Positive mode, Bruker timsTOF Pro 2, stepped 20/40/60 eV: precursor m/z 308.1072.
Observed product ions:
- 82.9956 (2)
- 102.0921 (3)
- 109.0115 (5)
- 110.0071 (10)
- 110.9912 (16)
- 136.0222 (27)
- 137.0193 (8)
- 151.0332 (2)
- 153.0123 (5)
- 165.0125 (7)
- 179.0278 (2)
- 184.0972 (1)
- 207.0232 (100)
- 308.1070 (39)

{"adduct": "[M+H]+", "formula": "C14H17N3O3S", "smiles": "CC1COCCN1C(=O)CCc1nnc(-c2ccsc2)o1"}
